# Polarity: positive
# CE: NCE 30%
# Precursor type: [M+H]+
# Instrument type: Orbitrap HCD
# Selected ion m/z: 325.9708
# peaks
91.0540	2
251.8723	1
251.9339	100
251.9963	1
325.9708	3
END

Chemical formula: C9H12INO2S. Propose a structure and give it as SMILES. CCOC(=O)C(C)(C)c1csc(I)n1.
